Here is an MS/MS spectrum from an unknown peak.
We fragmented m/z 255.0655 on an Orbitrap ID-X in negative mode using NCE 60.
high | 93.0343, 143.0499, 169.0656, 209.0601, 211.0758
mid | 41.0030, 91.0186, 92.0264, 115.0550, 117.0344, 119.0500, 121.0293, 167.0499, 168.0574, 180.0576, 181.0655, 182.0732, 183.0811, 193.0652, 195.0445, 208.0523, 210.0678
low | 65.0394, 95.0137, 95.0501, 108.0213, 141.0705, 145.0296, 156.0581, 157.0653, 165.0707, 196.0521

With [M-H]- as the ion type, we get M = 255.0655 + 1.0073 = 256.0728.
15 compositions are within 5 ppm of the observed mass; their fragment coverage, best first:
C15H12O4 -3.1 ppm, 100%
C6H14FN4O4P -3.5 ppm, 99%
C7H14ClFN4O3 -4.2 ppm, 88%
C10H13ClN4O2 +0.3 ppm, 78%
C9H13N4O3P +1.0 ppm, 66%
The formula C15H12O4 best accounts for the observed fragments, at -3.1 ppm and RDBE 10.
Which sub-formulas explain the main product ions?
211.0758 C14H11O2-, loss of carbon dioxide (CO2)
210.0678 C14H10O2-, loss of CHO2
209.0601 C14H9O2-, loss of formic acid (or H2O + CO) (CH2O2)
208.0523 C14H8O2-, loss of CH3O2
182.0732 C13H10O-, loss of C2HO3
181.0655 C13H9O-, loss of C2H2O3
121.0293 C7H5O2-, loss of C8H6O2
119.0500 C8H7O-, loss of C7H4O3
93.0343 C6H5O-, loss of C9H6O3
The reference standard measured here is Hydrangenol, C15H12O4, O=C1OC(c2ccc(O)cc2)Cc2cccc(O)c21.
Compound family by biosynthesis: Shikimates and Phenylpropanoids; Coumarins
